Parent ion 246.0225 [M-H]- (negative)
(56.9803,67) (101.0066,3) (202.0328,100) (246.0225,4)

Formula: C12H9NO3S
Fragments: 202.0328 C11H8NOS-
Groups: carboxylic acid; benzene ring; thiazole
Smiles: O=C(O)c1cnc(-c2ccc3c(c2)CCO3)s1
Instrument: Orbitrap ID-X
Collision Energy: 20% (normalized)
